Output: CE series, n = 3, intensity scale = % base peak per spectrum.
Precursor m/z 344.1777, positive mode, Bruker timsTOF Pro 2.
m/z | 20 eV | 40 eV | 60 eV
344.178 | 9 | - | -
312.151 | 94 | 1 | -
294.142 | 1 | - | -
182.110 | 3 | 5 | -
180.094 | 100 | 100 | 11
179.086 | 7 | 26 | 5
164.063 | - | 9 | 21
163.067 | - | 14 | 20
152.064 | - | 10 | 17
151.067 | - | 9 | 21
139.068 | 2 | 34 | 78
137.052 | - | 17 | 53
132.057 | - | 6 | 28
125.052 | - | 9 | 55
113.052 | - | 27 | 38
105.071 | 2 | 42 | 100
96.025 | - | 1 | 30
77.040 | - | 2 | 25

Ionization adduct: [M+H]+. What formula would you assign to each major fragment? 312.151 C18H19FN3O+, 180.094 C9H11FN3+, 164.063 C8H7FN3+, 163.067 C9H8FN2+, 152.064 C7H7FN3+, 151.067 C8H8FN2+, 139.068 C7H8FN2+, 137.052 C7H6FN2+. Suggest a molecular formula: C19H22FN3O2. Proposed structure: C(C(=O)N1CCN(c2ncccc2F)CC1)c1cccc(COC)c1.
